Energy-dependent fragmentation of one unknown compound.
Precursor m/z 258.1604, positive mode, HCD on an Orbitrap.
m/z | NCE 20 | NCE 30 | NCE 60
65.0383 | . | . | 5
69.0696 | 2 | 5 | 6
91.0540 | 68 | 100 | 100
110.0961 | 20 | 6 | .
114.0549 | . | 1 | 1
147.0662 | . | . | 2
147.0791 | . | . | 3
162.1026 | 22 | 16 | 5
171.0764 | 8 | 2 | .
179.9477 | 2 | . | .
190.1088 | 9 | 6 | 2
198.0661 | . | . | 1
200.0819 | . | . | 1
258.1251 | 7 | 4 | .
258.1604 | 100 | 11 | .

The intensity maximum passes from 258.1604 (C15H20N3O+) at low energy to 91.0540 (C7H7+) at high energy.
What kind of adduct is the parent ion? [M+H]+. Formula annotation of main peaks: 162.1026 C9H12N3+, 91.0540 C7H7+. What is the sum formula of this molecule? C15H19N3O. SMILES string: c1ccc(CNc2nnc(CC3CCCC3)o2)cc1.
